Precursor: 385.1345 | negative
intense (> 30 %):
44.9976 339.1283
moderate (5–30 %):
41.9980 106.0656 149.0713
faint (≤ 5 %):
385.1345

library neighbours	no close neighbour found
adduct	[M+HCOO]-
neutral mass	340.1358
formula	C18H20N4OS
fragments	339.1283 C18H19N4OS-; 149.0713 C8H9N2O-; 106.0656 C7H8N-; 41.9980 CNO-
groups	urea, benzene ring, thiophene, imidazole
smiles	Cc1ccccc1NC(=O)NCCc1nc(-c2cccs2)cn1C
instrument	Orbitrap ID-X
collision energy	NCE 15
